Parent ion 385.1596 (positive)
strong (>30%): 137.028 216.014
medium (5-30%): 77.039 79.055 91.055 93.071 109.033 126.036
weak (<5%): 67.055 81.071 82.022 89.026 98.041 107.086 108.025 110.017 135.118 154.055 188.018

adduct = [M+H]+
formula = C18H25FN2O4S
precursor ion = C18H26FN2O4S+
smiles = CS(=O)(=O)Nc1cc(C(=O)NCC2CCC3(CCCCC3)O2)ccc1F
instrument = Bruker timsTOF Pro 2
collision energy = 60 eV
ccs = 195.5
